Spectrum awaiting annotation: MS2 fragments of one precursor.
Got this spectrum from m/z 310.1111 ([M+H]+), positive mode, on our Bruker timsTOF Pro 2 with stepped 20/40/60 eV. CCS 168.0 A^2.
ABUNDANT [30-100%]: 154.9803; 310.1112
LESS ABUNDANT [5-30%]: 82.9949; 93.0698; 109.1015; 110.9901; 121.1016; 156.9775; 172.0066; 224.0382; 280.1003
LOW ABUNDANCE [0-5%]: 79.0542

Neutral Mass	309.1035
Precursor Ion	C15H20NO4S+
Fragments	154.9803 C6H3O3S+; 121.1016 C9H13+; 110.9901 C5H3OS+; 109.1015 C8H13+; 93.0698 C7H9+
Formula	C15H19NO4S
Rdbe	7
Groups	carboxylic acid; amide; pyrrolidine; thiophene
Smiles	O=C(O)c1ccc(C(=O)N2CCCC2C2CCOCC2)s1
Name	5-[2-(oxan-4-yl)pyrrolidine-1-carbonyl]thiophene-2-carboxylic acid
